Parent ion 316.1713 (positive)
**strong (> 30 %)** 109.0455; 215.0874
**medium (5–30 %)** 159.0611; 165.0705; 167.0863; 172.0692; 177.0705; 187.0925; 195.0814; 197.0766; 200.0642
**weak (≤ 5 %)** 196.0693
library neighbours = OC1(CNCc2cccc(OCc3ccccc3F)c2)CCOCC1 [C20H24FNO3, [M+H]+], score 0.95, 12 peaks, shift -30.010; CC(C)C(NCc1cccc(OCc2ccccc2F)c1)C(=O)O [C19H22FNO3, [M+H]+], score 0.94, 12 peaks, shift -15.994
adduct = [M+H]+
formula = C19H22FNO2
fragments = 215.0874 C14H12FO+; 200.0642 C13H9FO+; 197.0766 C14H10F+; 196.0693 C14H9F+; 187.0925 C13H12F+; 172.0692 C12H9F+; 109.0455 C7H6F+
diagnostic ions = 109.0455 = fluorobenzyl
smiles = OCC1CCCN1Cc1cccc(OCc2ccccc2F)c1
name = [(2R)-1-({3-[(2-fluorophenyl)methoxy]phenyl}methyl)pyrrolidin-2-yl]methanol
instrument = Bruker timsTOF Pro 2
collision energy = 40 eV
ccs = 171.9
